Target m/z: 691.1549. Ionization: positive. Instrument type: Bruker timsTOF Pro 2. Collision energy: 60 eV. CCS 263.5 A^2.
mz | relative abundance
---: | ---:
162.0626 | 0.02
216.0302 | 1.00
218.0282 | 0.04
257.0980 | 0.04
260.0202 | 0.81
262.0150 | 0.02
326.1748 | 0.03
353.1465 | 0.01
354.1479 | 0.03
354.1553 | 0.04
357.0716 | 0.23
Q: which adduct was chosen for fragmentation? [2M+Na]+. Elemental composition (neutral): C15H15ClN4O3. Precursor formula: C30H30Cl2N8NaO6+.
